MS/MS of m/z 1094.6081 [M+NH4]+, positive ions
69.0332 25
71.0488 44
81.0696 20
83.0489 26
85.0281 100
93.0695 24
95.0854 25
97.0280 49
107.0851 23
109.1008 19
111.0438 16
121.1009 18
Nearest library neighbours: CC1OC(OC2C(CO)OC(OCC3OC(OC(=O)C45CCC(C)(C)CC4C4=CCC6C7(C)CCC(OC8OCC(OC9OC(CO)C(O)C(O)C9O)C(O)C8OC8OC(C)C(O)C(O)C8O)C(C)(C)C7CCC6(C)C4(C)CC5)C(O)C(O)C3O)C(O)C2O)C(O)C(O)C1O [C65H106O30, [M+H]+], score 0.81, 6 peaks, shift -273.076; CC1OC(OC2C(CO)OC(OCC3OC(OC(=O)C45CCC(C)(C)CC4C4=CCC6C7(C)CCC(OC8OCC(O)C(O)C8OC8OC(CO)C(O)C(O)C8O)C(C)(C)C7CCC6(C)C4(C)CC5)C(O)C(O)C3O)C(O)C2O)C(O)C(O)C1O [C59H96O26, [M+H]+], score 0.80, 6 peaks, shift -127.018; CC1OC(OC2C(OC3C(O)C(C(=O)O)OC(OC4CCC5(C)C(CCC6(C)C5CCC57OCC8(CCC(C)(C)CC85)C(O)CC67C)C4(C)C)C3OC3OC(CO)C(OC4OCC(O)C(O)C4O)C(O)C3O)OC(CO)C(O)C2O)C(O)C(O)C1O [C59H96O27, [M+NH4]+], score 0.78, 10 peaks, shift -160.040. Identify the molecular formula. C53H88O22. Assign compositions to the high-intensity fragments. 97.0280 C5H5O2+; 85.0281 C4H5O2+; 83.0489 C5H7O+; 71.0488 C4H7O+; 69.0332 C4H5O+. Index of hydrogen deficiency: 10. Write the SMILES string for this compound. CC1OC(OC2C(OC3COC(OC4CCC5(C)C(CCC6(C)C5CCC57OCC8(CCC(C)(CO)CC85)C(O)CC67C)C4(C)C)C(OC4OC(CO)C(O)C(O)C4O)C3O)OC(CO)C(O)C2O)C(O)C(O)C1O. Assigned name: ardisicrenoside A. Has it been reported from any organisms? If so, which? Ardisia japonica, Ardisia crenata, among others. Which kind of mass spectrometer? Orbitrap ID-X. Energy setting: 60% (normalized).
